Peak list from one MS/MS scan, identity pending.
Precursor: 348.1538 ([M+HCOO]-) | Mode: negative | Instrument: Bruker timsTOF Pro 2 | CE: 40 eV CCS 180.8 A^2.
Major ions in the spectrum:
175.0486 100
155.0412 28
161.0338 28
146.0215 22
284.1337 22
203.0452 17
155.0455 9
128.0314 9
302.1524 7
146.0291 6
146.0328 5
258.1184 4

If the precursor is [M+HCOO]-, then M = 348.1538 - 44.9982 = 303.1556 Da.
For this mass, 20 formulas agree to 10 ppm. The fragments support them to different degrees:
C14H20F3N3O -0.8 ppm, 88%
C12H25N5S2 +1.5 ppm, 89%
C14H23F2N3S -8.2 ppm, 89%
C14H20F3N3O and C12H25N5S2 explain the fragments about equally well. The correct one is C14H20F3N3O (-0.8 ppm, RDBE 5).
Main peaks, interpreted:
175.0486 C7H6F3N2-, loss of C8H15NO3
161.0338 C6H4F3N2-, loss of C9H17NO3
155.0412 C7H5F2N2-, loss of C8H16FNO3
146.0215 C6H3F3N-, loss of C9H18N2O3
128.0314 C6H4F2N-, loss of C9H17FN2O3
Give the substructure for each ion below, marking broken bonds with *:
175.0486 *CNc1cccc(C(F)(F)F)n1
161.0338 *Nc1cccc(C(F)(F)F)n1
146.0215 *c1cccc(C(F)(F)F)n1
Our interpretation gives 1-(piperidin-1-yl)-3-{[6-(trifluoromethyl)pyridin-2-yl]amino}propan-2-ol (C14H20F3N3O): OC(CNc1cccc(C(F)(F)F)n1)CN1CCCCC1
